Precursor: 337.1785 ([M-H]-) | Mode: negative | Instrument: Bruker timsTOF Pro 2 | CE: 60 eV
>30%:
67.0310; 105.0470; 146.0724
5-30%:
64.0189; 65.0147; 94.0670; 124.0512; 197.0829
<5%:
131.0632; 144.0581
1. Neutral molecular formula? C18H22N6O
2. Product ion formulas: 146.0724 C8H8N3-; 124.0512 C5H6N3O-; 105.0470 C6H5N2-; 67.0310 C3H3N2-; 64.0189 C4H2N-
3. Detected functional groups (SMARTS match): amide, nitrile, pyridine, piperidine, pyrazole
4. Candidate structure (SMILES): CNC(=O)c1ccn(C2CCCN(c3cc(C)nc(C)c3C#N)C2)n1
5. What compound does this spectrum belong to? 1-[1-(3-cyano-2,6-dimethylpyridin-4-yl)piperidin-3-yl]-N-methyl-1H-pyrazole-3-carboxamide
